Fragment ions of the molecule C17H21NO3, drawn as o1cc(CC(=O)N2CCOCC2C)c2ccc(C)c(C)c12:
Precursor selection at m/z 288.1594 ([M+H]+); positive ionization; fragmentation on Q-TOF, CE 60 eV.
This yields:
LARGE: 70.0289 [C3H4NO+] 91.0545 115.0544 [C9H7+] 116.0622 [C9H8+] 159.0811 [C11H11O+]. MEDIUM: 72.0445 [C3H6NO+] 84.0807 [C5H10N+] 102.0916 [C5H12NO+] 103.0547 [C8H7+] 105.0697 [C8H9+] 127.0541 [C10H7+] 128.0626 [C10H8+] 129.0704 [C10H9+] 131.0859 [C10H11+] 144.0579 [C10H8O+]. SMALL: 77.0383 [C6H5+].
CCS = 170.6
